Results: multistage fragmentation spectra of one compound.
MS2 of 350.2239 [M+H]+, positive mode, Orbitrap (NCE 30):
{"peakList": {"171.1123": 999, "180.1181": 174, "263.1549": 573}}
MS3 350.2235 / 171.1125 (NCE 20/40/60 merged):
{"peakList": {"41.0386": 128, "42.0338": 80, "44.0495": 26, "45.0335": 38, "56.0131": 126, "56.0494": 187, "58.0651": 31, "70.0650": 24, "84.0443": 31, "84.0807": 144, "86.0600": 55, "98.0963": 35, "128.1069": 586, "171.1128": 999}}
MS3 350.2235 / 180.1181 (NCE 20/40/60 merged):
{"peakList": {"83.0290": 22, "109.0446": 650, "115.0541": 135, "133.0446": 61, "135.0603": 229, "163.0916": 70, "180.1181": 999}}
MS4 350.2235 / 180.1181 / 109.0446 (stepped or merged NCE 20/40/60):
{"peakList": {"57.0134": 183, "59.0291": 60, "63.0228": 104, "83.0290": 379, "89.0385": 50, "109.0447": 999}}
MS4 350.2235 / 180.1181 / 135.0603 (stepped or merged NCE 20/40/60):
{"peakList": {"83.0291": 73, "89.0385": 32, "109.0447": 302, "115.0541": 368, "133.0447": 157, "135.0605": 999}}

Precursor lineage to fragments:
C19H29FN3O2+, minus C11H14FN gives C8H15N2O2+
C19H29FN3O2+, minus C8H14N2O2 gives C11H15FN+, minus C4H9N gives C7H6F+
C19H29FN3O2+, minus C8H14N2O2 gives C11H15FN+, minus C2H7N gives C9H8F+
- Based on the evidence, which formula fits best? C19H28FN3O2
- Enter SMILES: CC(CN1CCOCC1)NC(=O)N1CCCC1Cc1ccc(F)cc1
